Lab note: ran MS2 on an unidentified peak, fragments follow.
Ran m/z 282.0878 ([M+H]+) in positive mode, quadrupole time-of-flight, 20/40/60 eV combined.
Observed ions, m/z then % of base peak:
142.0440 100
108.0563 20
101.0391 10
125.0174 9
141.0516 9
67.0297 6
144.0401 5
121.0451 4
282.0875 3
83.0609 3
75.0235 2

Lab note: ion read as [M+H]+, so M = 282.0878 - 1.0073 = 281.0805 Da.
32 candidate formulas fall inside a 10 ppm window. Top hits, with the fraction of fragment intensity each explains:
C7H13ClFN7O2 +0.7 ppm, 100%
C12H12FN3O4 -2.4 ppm, 95%
C13H13F2N3S +2.5 ppm, 100%
Coverage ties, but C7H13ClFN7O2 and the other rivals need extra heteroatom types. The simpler C13H13F2N3S is right (+2.5 ppm; RDBE 8).
Breaking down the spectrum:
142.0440 C5H8N3S+, loss of C8H6F2
141.0516 C8H7F2+, loss of C5H7N3S
125.0174 C5H5N2S+, loss of C8H9F2N
108.0563 C5H6N3+, loss of C8H8F2S
101.0391 C8H5+, loss of C5H9F2N3S
Product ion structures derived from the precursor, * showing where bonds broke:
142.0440 *Sc1nc(C)cc(N)n1
141.0516 *C(C)c1c(F)cccc1F
125.0174 *Sc1nc(*)cc(C)n1
108.0563 *c1nc(C)cc(N)n1
The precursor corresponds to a C13H13F2N3S species with structure Cc1cc(N)nc(SC(C)c2c(F)cccc2F)n1.
Be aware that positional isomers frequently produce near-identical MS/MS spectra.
